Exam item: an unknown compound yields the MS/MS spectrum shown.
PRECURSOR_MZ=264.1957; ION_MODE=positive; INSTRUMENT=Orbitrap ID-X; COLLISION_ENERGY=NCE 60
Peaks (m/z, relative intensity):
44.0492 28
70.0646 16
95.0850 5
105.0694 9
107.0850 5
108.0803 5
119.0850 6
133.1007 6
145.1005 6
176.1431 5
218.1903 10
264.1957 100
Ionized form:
[M+H]+
Neutral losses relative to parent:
CH2O2 (formic acid (or H2O + CO)) to 218.1903
What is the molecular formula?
C16H25NO2
RDBE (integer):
5
Known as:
Dendrobine
Structure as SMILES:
CC(C)C1C2OC(=O)C1C1CCC3CN(C)C2C31C
